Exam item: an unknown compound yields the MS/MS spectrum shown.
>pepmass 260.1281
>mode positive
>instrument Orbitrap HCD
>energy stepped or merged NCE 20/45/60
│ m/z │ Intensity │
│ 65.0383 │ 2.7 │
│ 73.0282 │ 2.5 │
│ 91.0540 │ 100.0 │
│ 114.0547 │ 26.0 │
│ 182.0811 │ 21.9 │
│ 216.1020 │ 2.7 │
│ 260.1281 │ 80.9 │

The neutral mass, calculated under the [M+H]+ assumption, is 260.1281 - 1.0073 = 259.1208 Da.
Mass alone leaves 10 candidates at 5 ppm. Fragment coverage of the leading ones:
C15H17NO3 -0.1 ppm, 100%
C6H19FN5O3P -0.5 ppm, 82%
C13H19F2NS +0.8 ppm, 80%
C9H18N5O2P +3.9 ppm, 86%
C12H18FNO4 -4.5 ppm, 98%
Candidate C15H17NO3 preferred (-0.1 ppm, RDBE 8); candidates such as C12H18FNO4 achieve the same coverage only with more heteroatom kinds.
So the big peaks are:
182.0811 C9H12NO3+, loss of benzene (C6H6)
114.0547 C5H8NO2+, loss of C10H10O
91.0540 C7H7+, loss of C8H11NO3; benzyl/tropylium
Portions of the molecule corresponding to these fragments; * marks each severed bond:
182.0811 *CN1CC2(OCCO2)C2(CC2)C1=O
91.0540 *Cc1ccccc1
Taken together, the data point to O=C1N(Cc2ccccc2)CC2(OCCO2)C12CC2 (C15H17NO3).
